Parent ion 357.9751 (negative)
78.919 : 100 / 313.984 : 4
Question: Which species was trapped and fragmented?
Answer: [M-H]-
Question: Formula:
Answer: C13H14BrNO4S
Question: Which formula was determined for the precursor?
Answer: C13H13BrNO4S-
Question: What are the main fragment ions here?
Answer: 313.984 C12H13BrNO2S-, 78.919 Br-
Question: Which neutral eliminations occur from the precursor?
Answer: CO2 (carbon dioxide) to 313.984
Question: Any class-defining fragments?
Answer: 78.919 = bromide
Question: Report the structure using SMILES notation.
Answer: CC1=CCCN(S(=O)(=O)c2ccc(C(=O)O)c(Br)c2)C1
Question: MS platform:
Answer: Bruker timsTOF Pro 2
Question: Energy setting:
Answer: 20 eV
Question: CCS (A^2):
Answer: 175.0
